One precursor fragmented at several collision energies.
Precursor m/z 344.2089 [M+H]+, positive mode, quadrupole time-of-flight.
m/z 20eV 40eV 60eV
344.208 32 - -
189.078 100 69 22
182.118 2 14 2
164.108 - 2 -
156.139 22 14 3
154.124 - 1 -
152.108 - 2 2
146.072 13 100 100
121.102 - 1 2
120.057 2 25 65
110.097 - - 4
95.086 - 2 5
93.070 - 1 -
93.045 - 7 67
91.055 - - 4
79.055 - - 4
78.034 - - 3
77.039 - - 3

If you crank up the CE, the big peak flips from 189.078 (C9H9N4O+) to 146.072 (C8H8N3+).
Question: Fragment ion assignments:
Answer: 189.078 C9H9N4O+, 182.118 C10H16NO2+, 156.139 C9H18NO+, 146.072 C8H8N3+, 120.057 C6H6N3+, 93.045 C5H5N2+
Question: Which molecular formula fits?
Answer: C18H25N5O2
Question: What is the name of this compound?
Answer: 3-(oxan-4-yl)-N-(1-{[1,2,4]triazolo[4,3-a]pyridin-3-yl}ethyl)pyrrolidine-1-carboxamide
Question: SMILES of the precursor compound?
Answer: CC(NC(=O)N1CCC(C2CCOCC2)C1)c1nnc2ccccn12
